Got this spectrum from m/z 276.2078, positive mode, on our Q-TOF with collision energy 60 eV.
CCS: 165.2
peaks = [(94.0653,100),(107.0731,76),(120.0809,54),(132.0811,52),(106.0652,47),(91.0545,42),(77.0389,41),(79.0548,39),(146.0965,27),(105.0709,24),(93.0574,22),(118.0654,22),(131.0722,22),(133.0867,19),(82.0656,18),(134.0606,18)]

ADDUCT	[M+H]+
NEUTRAL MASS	275.1998
FORMULA	C16H25N3O
PRECURSOR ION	C16H26N3O+
FRAGMENTS	132.0811 C9H10N+, 120.0809 C8H10N+, 107.0731 C7H9N+, 106.0652 C7H8N+, 94.0653 C6H8N+, 91.0545 C7H7+, 79.0548 C6H7+, 77.0389 C6H5+
GROUPS	amide; tertiary amine; piperidine
SMILES	CNC(=O)c1ccc(C2CCCCN2CC2CC2)n1C
